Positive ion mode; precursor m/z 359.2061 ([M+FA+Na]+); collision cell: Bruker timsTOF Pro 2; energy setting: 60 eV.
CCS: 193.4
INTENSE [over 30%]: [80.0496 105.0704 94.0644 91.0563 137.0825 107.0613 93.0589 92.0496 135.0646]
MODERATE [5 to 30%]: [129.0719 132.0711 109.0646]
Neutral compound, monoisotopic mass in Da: 290.2107
Candidate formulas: C16H26N4O (+2.5 ppm), C14H31N2O2P (-3.2 ppm), C15H31ClN2O (-3.8 ppm), C16H34S2 (+4.2 ppm), C13H30N4OS (-9.1 ppm); 8 CHNOPSFCl formulas within 10 ppm
Q: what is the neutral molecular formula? C16H26N4O
Annotate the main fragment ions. 105.0704 C8H9+; 91.0563 C7H7+; 80.0496 C5H6N+
Deduced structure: CN1CCC2C(CCCN2C(=O)NCc2ccn(C)c2)C1
